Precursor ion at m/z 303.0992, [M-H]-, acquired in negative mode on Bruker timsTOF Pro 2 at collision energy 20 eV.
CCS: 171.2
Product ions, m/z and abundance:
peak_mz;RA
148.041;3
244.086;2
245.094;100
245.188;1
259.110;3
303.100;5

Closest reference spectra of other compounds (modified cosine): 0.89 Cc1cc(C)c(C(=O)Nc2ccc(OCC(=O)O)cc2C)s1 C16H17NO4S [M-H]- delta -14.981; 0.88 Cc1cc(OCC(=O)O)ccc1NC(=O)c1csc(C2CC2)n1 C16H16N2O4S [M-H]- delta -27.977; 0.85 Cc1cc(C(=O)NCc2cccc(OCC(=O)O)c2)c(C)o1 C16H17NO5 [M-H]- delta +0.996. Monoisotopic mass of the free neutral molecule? 304.1059. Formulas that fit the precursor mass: C15H16N2O5 (+1.8 ppm), C16H12N6O (-2.6 ppm), C15H25ClS2 (-7.1 ppm); 49 CHNOPSFCl formulas within 10 ppm. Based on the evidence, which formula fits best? C15H16N2O5. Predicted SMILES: Cc1nc(C)c(C(=O)Nc2ccc(OCC(=O)O)cc2C)o1.
